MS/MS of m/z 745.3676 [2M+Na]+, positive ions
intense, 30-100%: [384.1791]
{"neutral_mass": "361.1889", "formula": "C20H27NO5", "fragments": "384.1791 C20H27NNaO5+", "rdbe": "8", "instrument": "Bruker timsTOF Pro 2", "collision_energy": "20 eV", "ccs": "284.2"}
